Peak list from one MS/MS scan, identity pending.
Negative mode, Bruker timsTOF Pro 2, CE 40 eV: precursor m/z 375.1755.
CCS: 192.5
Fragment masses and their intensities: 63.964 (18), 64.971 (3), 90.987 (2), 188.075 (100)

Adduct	[M-H]-
Formula	C20H28N2O3S
Name	5,5-dioxo-N-{6,7,8,9-tetrahydro-5H-benzo[7]annulen-7-yl}-5lambda6-thia-8-azaspiro[3.6]decane-8-carboxamide
Smiles	O=C(NC1CCc2ccccc2CC1)N1CCC2(CCC2)S(=O)(=O)CC1
